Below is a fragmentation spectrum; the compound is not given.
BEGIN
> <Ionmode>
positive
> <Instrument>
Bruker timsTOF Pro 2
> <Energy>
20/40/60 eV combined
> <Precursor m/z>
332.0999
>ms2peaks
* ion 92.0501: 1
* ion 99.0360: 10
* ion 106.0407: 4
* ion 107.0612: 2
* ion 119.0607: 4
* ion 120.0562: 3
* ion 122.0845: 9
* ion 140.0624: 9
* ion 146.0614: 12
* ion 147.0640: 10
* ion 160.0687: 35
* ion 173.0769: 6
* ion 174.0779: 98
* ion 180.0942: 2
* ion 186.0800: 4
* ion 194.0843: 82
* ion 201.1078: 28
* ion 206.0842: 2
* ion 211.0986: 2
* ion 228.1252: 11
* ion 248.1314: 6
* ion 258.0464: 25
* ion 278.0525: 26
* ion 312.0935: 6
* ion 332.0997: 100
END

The [M+H]+ assignment implies a neutral mass of 332.0999 - 1.0073 = 331.0926 Da.
Against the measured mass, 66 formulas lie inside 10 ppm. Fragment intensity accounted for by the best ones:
C14H19ClFN3OS +1.5 ppm, 100%
C13H19FN3O2PS +2.0 ppm, 100%
C12H15F2N5O2S +3.5 ppm, 100%
Coverage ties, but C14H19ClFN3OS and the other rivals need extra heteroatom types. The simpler C12H15F2N5O2S is right (+3.5 ppm; RDBE 7).
How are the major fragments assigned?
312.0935 C12H15FN5O2S+, loss of hydrogen fluoride (FH)
278.0525 C8H10F2N5O2S+, loss of C4H6
258.0464 C8H9FN5O2S+, loss of C4H7F
119.0607 C7H7N2+, loss of C5H9F2N3O2S
Structure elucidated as Cn1cc(NS(=O)(=O)c2cnn(C3CCC3)c2)c(C(F)F)n1; its formula is C12H15F2N5O2S.
